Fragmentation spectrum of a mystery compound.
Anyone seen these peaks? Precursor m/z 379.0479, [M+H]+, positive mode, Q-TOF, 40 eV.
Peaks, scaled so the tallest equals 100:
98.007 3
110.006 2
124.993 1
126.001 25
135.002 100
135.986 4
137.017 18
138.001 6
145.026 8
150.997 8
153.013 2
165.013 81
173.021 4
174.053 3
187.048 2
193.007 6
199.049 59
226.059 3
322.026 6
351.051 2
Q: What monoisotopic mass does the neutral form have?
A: 378.0398
Q: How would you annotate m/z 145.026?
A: C7H4F3+
Q: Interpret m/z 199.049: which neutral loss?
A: C7H4N2O2S
Q: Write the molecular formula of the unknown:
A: C16H9F3N4O2S
Q: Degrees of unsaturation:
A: 13
Q: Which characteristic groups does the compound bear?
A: benzene ring, thiophene, pyrimidine, trifluoromethyl
Q: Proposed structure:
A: O=c1c2ccsc2ncn1Cc1nc(-c2ccc(C(F)(F)F)cc2)no1
